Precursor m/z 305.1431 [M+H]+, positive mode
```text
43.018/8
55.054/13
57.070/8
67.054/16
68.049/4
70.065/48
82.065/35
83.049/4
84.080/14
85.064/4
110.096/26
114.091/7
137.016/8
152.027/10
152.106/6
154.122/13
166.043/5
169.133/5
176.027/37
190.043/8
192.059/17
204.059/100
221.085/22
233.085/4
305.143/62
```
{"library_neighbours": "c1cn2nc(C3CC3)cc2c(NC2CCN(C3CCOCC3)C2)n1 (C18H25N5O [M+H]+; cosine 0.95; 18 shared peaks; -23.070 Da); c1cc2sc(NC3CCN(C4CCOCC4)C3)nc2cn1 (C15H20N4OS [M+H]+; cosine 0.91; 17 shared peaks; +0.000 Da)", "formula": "C15H20N4OS", "fragments": "204.059 C10H10N3S+; 176.027 C8H6N3S+; 70.065 C4H8N+", "smiles": "C1(Nc2ncnc3ccsc23)CCN(C2CCOCC2)C1", "instrument": "Orbitrap ID-X", "collision_energy": "45% (normalized)"}
